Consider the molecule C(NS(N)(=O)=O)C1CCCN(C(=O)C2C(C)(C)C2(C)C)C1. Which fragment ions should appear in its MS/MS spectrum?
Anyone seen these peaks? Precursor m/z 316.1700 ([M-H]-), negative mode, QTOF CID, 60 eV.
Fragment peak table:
63.963 82 O2S-
77.966 336 NO2S-
78.974 999 HNO2S-
79.982 333 H2NO2S-
94.993 662 H3N2O2S-
192.081 185 C6H14N3O2S-
